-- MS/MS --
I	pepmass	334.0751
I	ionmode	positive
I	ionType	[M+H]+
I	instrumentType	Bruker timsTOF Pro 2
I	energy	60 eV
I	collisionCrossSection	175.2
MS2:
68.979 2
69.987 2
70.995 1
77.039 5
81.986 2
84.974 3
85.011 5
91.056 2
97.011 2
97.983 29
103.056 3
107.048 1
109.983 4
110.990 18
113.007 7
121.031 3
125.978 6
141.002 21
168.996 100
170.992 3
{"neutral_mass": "333.0671", "precursor_ion": "C16H16NO5S+", "fragments": "168.996 C7H5O3S+, 141.002 C6H5O2S+, 97.983 C4H2OS+", "diagnostic_ions": "77.039 = phenyl", "formula": "C16H15NO5S", "rdbe": "10", "groups": "ester; amide; methoxy; benzene ring; thiophene", "smiles": "COC(=O)c1ccc(C(=O)NCC2COc3ccccc3O2)s1"}
